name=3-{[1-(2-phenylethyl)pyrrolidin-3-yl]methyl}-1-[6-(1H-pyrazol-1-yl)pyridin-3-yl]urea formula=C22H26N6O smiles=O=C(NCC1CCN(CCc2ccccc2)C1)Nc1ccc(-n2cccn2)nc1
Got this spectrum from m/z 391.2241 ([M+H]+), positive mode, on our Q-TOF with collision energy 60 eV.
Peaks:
187.062 100 C9H7N4O+
105.071 89 C8H9+
117.058 41 C8H7N+
119.025 27 C6H3N2O+
158.048 18
160.052 16 C8H6N3O+
103.055 15 C8H7+
159.057 12 C9H7N2O+
133.040 12 C7H5N2O+
79.055 12 C6H7+
77.040 12 C6H5+
131.061 7
116.050 7 C8H6N+
188.144 6 C13H18N+
161.083 4 C8H9N4+
91.030 4 C5H3N2+
104.050 3
139.088 3 C7H11N2O+
132.057 3 C7H6N3+
134.072 2 C7H8N3+
CCS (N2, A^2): 201.6
